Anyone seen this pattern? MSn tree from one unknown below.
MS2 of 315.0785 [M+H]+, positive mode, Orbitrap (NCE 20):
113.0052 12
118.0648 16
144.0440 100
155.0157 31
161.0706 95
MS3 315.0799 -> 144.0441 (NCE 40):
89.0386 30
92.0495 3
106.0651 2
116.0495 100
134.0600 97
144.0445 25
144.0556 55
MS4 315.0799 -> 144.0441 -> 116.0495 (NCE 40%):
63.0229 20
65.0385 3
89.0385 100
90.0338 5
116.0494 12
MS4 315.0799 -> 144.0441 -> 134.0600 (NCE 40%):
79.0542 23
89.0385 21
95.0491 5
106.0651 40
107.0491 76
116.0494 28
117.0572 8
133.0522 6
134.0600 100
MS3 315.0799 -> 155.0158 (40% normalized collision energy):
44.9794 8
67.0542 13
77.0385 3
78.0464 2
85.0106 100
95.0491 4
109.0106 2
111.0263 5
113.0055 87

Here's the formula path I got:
C16H15N2O3S+ -(C7H9NO2S)-> C9H6NO+ -(CO)-> C8H6N+
C16H15N2O3S+ -(C9H8N2O)-> C7H7O2S+
{"formula": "C16H14N2O3S", "smiles": "O=C(O)CC(NC(=O)c1ccc2cc[nH]c2c1)c1cccs1"}
